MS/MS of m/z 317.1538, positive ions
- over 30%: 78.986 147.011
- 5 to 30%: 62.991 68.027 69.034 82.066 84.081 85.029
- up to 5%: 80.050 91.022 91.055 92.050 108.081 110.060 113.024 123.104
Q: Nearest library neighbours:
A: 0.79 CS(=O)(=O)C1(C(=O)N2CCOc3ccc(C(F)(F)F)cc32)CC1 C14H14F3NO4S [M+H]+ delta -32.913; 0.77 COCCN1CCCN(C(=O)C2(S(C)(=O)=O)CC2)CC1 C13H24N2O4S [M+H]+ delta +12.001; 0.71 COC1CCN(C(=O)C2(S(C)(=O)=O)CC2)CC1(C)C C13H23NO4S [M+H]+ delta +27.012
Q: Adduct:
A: [M+H]+
Q: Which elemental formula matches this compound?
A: C14H24N2O4S
Q: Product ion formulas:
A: 147.011 C5H7O3S+; 84.081 C5H10N+; 78.986 CH3O2S+
Q: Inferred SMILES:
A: CC(C)N1C(=O)CN(C(=O)C2(S(C)(=O)=O)CC2)CC1(C)C
Q: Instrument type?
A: Bruker timsTOF Pro 2
Q: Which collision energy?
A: 60 eV
Q: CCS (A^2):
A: 168.0
